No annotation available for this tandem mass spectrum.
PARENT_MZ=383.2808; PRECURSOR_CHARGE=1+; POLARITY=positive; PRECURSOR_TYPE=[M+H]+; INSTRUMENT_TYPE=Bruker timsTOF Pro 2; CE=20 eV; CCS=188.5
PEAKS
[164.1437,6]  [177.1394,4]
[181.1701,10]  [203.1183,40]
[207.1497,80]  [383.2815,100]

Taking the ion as [M+H]+, the neutral mass is 383.2808 - 1.0073 = 382.2735 Da.
23 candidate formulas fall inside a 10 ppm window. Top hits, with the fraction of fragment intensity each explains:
C15H36ClFN8 -0.1 ppm, 85%
C23H34N4O +0.7 ppm, 100%
C20H35FN4O2 -2.3 ppm, 72%
C21H39N2O2P -3.6 ppm, 72%
Of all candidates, C23H34N4O explains the product ions best (+0.7 ppm, RDBE 9).
Assigned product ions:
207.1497 C12H19N2O+, loss of C11H16N2
203.1183 C12H15N2O+, loss of C11H20N2
181.1701 C11H21N2+, loss of C12H14N2O
177.1394 C11H17N2+, loss of C12H18N2O
164.1437 C11H18N+, loss of C12H17N3O
Structural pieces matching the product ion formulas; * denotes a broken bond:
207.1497 *C(=O)NC1C2CCCC1CN(C1CC1)C2
203.1183 *C(=O)NCC1CCN(c2ccccc2)C1
181.1701 *NC1C2CCCC1CN(C1CC1)C2
164.1437 *C1C2CCCC1CN(C1CC1)C2
Match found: C23H34N4O / O=C(NCC1CCN(c2ccccc2)C1)NC1C2CCCC1CN(C1CC1)C2
